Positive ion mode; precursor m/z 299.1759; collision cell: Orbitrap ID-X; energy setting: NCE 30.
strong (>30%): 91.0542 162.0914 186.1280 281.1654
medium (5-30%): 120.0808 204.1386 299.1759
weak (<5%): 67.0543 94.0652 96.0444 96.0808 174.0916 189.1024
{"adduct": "[M+H]+", "candidate_formulas": "C10H24ClFN6O (+0.7 ppm), C18H22N2O2 (+1.7 ppm), C15H26ClF3 (+3.7 ppm), C8H23FN8OS (-4.5 ppm), C13H23ClN6 (+4.5 ppm); 14 CHNOPSFCl formulas within 5 ppm", "formula": "C18H22N2O2", "diagnostic_ions": "91.0542 = benzyl/tropylium", "smiles": "O=c1ccccn1CC1(O)CCN(Cc2ccccc2)CC1"}
